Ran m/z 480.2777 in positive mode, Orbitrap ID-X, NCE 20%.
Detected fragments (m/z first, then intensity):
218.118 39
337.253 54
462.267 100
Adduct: [M+H-2H2O]+
Neutral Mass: 515.2917
Candidate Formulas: C26H45NO7S (-0.2 ppm), C26H43ClFN3O4 (-2.1 ppm), C18H43FN9O3PS (-3.0 ppm), C27H41ClF3N3O (+4.9 ppm); 72 CHNOPSFCl formulas within 5 ppm
Formula: C26H45NO7S
Precursor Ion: C26H42NO5S+
Neutral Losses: H2O (water) to 462.267
Np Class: Terpenoids; Steroids
Smiles: CC(CCC(=O)NCCS(=O)(=O)O)C1CCC2C3C(O)CC4CC(O)CCC4(C)C3CC(O)C12C
Name: Taurocholic acid
Main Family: Hominidae
